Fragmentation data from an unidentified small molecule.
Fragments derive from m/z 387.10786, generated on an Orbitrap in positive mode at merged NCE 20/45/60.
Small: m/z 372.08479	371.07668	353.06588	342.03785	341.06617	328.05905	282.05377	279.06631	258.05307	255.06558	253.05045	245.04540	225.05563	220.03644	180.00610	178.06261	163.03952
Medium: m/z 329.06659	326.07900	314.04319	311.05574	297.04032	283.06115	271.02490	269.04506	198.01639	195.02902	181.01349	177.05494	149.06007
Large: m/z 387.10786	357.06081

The [M+H]+ assignment implies a neutral mass of 387.10786 - 1.0073 = 386.1006 Da.
Considering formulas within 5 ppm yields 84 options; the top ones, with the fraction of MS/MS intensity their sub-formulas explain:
C13H18N6O6S -0.7 ppm, 100%
C16H14F4N4O3 +1.0 ppm, 95%
C20H18O8 +1.1 ppm, 98%
Coverage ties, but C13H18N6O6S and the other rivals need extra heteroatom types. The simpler C20H18O8 is right (+1.1 ppm; RDBE 12).
Which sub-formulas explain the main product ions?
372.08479 C19H16O8+, loss of a methyl radical (CH3)
357.06081 C18H13O8+, loss of C2H6
329.06659 C17H13O7+, loss of C3H6O
326.07900 C18H14O6+, loss of C2H5O2
311.05574 C17H11O6+, loss of C3H8O2
177.05494 C10H9O3+, loss of C10H10O5
149.06007 C9H9O2+, loss of C11H10O6
What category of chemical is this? Isoflavonoids / O-methylated isoflavonoids
Genus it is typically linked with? Iris
Our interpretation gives Irisflorentin (C20H18O8): O(C)c1cc(-c2coc3cc4c(c(OC)c3c2=O)OCO4)cc(OC)c1OC
